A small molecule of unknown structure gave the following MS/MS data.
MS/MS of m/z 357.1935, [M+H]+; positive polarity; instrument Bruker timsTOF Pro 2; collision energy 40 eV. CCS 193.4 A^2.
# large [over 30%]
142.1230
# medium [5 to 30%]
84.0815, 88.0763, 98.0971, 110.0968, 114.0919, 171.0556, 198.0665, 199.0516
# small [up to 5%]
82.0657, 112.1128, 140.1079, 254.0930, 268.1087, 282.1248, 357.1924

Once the [M+H]+ adduct is accounted for, M = 357.1935 - 1.0073 = 356.1862 Da.
48 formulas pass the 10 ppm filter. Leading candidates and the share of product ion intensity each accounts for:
C14H27F3N4OS +1.3 ppm, 92%
C12H24N10OS +2.0 ppm, 92%
C19H24N4O3 +3.9 ppm, 100%
C14H25ClN8O +6.3 ppm, 92%
In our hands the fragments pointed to C19H24N4O3: +3.9 ppm, RDBE 10.
Can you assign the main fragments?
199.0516 C11H7N2O2+, loss of C8H18N2O
198.0665 C11H8N3O+, loss of C8H17NO2
142.1230 C8H16NO+, loss of C11H9N3O2
114.0919 C6H12NO+, loss of C13H13N3O2
110.0968 C7H12N+, loss of C12H13N3O3
88.0763 C4H10NO+, loss of C15H15N3O2
84.0815 C5H10N+, loss of C14H15N3O3; tetrahydropyridinium (piperidine type)
Annotated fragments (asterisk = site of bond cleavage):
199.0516 *C(=O)c1cnc(Oc2ccccc2)cn1
142.1230 *C1CCN(CCOC)CC1
110.0968 *CCN1CCC(*)CC1
84.0815 *C1CCN(*)CC1
The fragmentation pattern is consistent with COCCN1CCC(NC(=O)c2cnc(Oc3ccccc3)cn2)CC1, formula C19H24N4O3.
